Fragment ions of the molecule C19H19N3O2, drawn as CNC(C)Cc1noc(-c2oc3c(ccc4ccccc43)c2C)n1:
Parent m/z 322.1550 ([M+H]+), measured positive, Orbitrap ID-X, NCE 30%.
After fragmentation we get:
strong (>30%): m/z 58.065; 97.076; 209.060
medium (5-30%): m/z 305.129; 322.156
weak (<5%): m/z 115.087; 140.082; 183.081; 189.066; 196.075; 226.087; 265.097
